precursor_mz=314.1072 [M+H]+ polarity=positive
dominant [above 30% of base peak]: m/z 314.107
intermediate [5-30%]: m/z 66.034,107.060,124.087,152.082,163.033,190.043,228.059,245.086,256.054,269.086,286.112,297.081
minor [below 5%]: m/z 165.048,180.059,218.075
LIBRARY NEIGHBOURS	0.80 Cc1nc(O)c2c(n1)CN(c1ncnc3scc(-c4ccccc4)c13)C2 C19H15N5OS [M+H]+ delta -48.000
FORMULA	C15H15N5OS
FRAGMENTS	297.081 C15H13N4OS+, 190.043 C9H8N3S+, 163.033 C8H7N2S+, 152.082 C7H10N3O+, 107.060 C6H7N2+
GROUPS	thiophene; pyrimidine
SMILES	Cc1nc2c(c(=O)[nH]1)CN(c1ncnc3sc(C)c(C)c13)C2
INSTRUMENT	Orbitrap ID-X
COLLISION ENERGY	stepped or merged NCE 20/45/60
